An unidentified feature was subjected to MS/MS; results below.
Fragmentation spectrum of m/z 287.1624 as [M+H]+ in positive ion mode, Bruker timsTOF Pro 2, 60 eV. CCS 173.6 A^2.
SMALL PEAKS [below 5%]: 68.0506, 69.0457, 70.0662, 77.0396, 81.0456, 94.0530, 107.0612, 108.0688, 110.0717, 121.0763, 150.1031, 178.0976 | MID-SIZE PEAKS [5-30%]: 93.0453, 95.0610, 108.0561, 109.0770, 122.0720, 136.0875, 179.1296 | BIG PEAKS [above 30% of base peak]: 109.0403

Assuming [M+H]+, what neutral mass results? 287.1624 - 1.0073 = 286.1551 Da.
Candidates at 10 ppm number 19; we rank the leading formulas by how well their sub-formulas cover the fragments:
C11H19FN6O2 -0.8 ppm, 100%
C12H23N4O2P -2.6 ppm, 100%
C14H18N6O +3.2 ppm, 100%
C13H22N2O5 +7.9 ppm, 100%
Spectrum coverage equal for C14H18N6O and C13H22N2O5. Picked C14H18N6O, +3.2 ppm, RDBE 9.
Formulas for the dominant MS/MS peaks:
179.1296 C9H15N4+, loss of C5H4N2O
136.0875 C7H10N3+, loss of C7H9N3O
122.0720 C6H8N3+, loss of C8H11N3O
109.0403 C5H5N2O+, loss of C9H14N4
108.0561 C5H6N3+, loss of C9H13N3O
95.0610 C5H7N2+, loss of C9H12N4O
93.0453 C5H5N2+, loss of C9H14N4O
Q: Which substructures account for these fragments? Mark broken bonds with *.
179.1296 *N1CCN(c2ccnc(C)n2)CC1
109.0403 *C(=O)c1cc(C)n[nH]1
108.0561 *N(*)c1ccnc(C)n1
95.0610 *c1ccnc(C)n1
Identified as 2-methyl-4-[4-(3-methyl-1H-pyrazole-5-carbonyl)piperazin-1-yl]pyrimidine (C14H18N6O); SMILES: Cc1cc(C(=O)N2CCN(c3ccnc(C)n3)CC2)[nH]n1
